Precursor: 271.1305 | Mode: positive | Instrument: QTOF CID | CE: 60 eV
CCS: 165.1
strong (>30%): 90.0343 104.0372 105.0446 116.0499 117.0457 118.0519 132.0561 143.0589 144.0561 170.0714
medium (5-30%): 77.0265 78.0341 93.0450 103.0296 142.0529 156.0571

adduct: [M+H]+
precursor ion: C13H15N6O+
formula: C13H14N6O
smiles: COC1CC(c2ncn[nH]2)N(c2ccc(C#N)nc2)C1
name: 5-[(2S,4R)-4-methoxy-2-(1H-1,2,4-triazol-5-yl)pyrrolidin-1-yl]pyridine-2-carbonitrile
